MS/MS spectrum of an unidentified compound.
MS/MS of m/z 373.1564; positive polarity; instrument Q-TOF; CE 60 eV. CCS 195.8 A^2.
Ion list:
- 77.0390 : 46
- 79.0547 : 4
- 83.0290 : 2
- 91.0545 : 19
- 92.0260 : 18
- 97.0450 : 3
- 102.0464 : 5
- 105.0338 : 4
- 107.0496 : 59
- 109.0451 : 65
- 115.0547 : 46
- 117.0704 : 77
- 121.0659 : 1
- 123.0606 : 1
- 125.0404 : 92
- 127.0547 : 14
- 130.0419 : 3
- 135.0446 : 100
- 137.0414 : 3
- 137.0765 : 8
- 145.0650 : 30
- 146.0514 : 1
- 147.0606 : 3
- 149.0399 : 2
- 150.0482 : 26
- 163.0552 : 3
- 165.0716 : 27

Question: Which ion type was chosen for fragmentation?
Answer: [M+H]+
Question: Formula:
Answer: C20H21FN2O4
Question: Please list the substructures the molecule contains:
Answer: amide, methoxy, benzene ring, aryl fluoride
Question: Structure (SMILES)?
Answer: COc1cccc(C(=O)NCC(=O)NC2CCCOc3c(F)cccc32)c1
